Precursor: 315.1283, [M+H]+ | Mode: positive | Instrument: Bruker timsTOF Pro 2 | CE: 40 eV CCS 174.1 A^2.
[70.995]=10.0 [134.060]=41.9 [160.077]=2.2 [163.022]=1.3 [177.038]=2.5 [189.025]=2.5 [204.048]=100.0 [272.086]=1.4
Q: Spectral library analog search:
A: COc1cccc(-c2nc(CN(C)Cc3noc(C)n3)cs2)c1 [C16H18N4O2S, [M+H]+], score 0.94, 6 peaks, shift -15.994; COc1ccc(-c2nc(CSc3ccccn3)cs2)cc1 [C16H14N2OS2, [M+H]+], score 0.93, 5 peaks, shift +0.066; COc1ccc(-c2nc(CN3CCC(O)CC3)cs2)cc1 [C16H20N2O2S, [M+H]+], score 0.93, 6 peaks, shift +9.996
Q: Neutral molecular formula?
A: C16H18N4OS
Q: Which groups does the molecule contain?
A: methoxy, secondary amine, benzene ring, pyrazole, thiazole
Q: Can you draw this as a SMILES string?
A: COc1cccc(-c2nc(CNCCn3cccn3)cs2)c1
